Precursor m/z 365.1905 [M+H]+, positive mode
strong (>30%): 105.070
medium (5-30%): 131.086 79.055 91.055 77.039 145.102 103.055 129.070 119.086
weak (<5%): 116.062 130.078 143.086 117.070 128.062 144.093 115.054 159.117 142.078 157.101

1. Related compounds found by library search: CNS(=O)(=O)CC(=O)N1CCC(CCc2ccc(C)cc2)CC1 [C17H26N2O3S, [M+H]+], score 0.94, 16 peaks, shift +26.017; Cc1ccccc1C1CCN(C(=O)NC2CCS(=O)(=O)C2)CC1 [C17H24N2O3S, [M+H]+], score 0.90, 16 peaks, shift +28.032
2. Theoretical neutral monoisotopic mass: 364.1821
3. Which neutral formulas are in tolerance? C18H33ClO3S (-1.8 ppm), C19H28N2O3S (+3.2 ppm), C14H29ClN6OS (+5.5 ppm); 55 CHNOPSFCl formulas within 10 ppm
4. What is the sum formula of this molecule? C19H28N2O3S
5. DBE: 7
6. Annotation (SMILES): Cc1ccc(CCC2CCN(C(=O)NC3CCS(=O)(=O)C3)CC2)cc1
7. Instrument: Bruker timsTOF Pro 2
8. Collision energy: 60 eV
9. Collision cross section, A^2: 197.5
